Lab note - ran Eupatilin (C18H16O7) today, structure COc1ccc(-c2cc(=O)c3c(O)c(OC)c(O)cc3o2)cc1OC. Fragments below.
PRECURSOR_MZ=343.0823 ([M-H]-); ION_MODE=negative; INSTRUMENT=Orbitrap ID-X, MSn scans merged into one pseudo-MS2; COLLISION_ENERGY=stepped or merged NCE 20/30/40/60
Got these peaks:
65.0031	8
132.0215	26	C8H4O2-
147.0449	7	C9H7O2-
163.0034	7	C8H3O4-
170.0370	4
198.0316	4
214.0265	5
242.0212	9
269.0081	4
270.0159	20
285.0392	6	C15H9O6-
298.0105	31
313.0340	100	C16H9O7-
327.0496	5	C17H11O7-
328.0574	63	C17H12O7-
343.0806	73	C18H15O7-
